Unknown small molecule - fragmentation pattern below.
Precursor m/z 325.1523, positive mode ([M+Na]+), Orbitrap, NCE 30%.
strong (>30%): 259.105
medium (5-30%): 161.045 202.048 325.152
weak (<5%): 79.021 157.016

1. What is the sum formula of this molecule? C17H22N2O3
2. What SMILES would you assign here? COc1cn(CC(=O)NCC2CC3C=CC2C3)c(C)cc1=O
